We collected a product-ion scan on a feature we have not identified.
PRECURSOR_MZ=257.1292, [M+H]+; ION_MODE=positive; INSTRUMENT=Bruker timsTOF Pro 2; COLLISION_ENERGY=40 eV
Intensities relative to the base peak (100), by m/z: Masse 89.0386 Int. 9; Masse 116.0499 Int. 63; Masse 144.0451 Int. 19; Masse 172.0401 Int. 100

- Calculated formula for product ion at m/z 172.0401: C10H6NO2+
- Mass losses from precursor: C5H11N (piperidine) to 172.0401
- Assigned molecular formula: C15H16N2O2
- Which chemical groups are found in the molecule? amide; benzene ring; pyridine; piperidine
- Connectivity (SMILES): O=C(c1cccc2ccc(O)nc12)N1CCCCC1
- Common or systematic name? 8-(piperidine-1-carbonyl)quinolin-2-ol
